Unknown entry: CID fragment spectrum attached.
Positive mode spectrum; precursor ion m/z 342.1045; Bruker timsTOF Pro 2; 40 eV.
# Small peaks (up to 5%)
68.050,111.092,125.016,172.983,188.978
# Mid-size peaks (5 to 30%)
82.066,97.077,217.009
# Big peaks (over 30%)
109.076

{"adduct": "[M+H]+", "formula": "C15H20ClN3O2S", "smiles": "CCS(=O)(=O)c1cc(Cl)cc(CNCc2c(C)n[nH]c2C)c1"}
